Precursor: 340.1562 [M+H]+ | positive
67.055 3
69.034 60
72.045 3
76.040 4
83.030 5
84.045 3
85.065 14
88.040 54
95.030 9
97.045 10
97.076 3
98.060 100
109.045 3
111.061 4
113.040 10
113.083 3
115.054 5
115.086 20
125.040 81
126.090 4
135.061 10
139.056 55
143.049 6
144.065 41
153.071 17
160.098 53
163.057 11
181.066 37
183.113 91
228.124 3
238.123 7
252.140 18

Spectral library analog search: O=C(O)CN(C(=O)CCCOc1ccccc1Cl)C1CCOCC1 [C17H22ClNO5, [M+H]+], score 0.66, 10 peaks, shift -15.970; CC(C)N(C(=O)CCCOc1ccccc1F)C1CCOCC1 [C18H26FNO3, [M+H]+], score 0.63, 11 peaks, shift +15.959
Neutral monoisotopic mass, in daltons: 339.1482
What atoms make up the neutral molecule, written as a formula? C17H22FNO5
Assign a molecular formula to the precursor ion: C17H23FNO5+
Formula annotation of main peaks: 181.066 C10H10FO2+, 160.098 C7H14NO3+, 144.065 C6H10NO3+, 139.056 C8H8FO+, 125.040 C7H6FO+, 98.060 C5H8NO+, 88.040 C3H6NO2+, 69.034 C4H5O+
Q: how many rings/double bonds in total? 7
Compound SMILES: O=C(O)CN(C(=O)CCCOc1ccccc1F)C1CCOCC1
Instrument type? Bruker timsTOF Pro 2
Which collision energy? 40 eV
Collision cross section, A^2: 180.2
